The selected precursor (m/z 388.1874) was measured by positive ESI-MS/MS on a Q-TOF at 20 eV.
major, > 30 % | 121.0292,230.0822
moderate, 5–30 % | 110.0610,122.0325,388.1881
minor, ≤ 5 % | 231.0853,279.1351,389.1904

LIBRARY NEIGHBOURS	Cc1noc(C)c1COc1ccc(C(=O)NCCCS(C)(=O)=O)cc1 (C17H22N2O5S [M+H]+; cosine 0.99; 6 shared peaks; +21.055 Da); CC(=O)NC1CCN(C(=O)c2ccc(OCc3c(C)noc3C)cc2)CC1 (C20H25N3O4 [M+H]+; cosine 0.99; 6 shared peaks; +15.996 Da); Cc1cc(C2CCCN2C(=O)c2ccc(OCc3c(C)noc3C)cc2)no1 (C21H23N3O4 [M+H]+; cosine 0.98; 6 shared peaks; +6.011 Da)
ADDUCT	[M+H]+
NEUTRAL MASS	387.1794
FORMULA	C20H25N3O5
FRAGMENTS	230.0822 C13H12NO3+; 121.0292 C7H5O2+; 110.0610 C6H8NO+
SMILES	c1cc(C(=O)NC2CCN(C(=O)OC)CC2)ccc1OCc1c(C)noc1C
